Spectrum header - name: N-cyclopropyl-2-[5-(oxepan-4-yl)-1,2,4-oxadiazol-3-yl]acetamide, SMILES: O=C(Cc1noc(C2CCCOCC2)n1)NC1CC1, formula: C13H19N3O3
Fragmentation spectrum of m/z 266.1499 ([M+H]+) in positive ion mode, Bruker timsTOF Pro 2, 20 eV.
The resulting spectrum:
mass: 79.0544; 81.0706; 83.0494; 85.0402; 97.0647; 99.0810; 109.0652; 123.0553; 126.0923; 127.0758; 140.0822; 165.1026; 181.0974; 183.1134; 199.1087; 206.0929; 209.0926; 248.1397; 266.1503
Relative intensity: 2; 25; 6; 2; 4; 8; 7; 4; 3; 27; 84; 3; 17; 30; 2; 3; 15; 37; 100
annotation: C6H7+; C6H9+; C5H7O+; C3H5N2O+; C6H9O+; C6H11O+; -; C6H7N2O+; -; -; C6H10N3O+; C9H13N2O+; C9H13N2O2+; C9H15N2O2+; -; C10H12N3O2+; C10H13N2O3+; C13H18N3O2+; C13H20N3O3+
